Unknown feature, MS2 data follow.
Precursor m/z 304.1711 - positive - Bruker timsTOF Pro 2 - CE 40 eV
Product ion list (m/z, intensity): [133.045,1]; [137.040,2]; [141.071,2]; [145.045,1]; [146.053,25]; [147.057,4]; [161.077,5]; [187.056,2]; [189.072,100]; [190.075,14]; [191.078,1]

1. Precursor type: [M+H]+
2. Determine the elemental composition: C18H22FNO2
3. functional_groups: alcohol; tertiary amine; benzene ring; pyrrolidine; furan; aryl fluoride
4. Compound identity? [(3S,4S)-1-{[5-(4-fluoro-2-methylphenyl)furan-2-yl]methyl}-4-methylpyrrolidin-3-yl]methanol
5. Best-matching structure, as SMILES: Cc1cc(F)ccc1-c1ccc(CN2CC(C)C(CO)C2)o1
